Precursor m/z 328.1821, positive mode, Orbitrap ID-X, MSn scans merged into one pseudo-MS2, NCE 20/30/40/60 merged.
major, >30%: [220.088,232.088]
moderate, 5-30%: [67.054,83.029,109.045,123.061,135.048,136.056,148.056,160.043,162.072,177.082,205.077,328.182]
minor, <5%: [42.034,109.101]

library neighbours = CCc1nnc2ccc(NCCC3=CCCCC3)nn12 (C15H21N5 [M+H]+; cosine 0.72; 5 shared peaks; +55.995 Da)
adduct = [M+H]+
formula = C19H22FN3O
diagnostic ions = 109.045 = fluorobenzyl
smiles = Cc1ccc(-n2ccnc(NCCC3=CCCCC3)c2=O)cc1F
name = 3-{[2-(cyclohex-1-en-1-yl)ethyl]amino}-1-(3-fluoro-4-methylphenyl)-1,2-dihydropyrazin-2-one
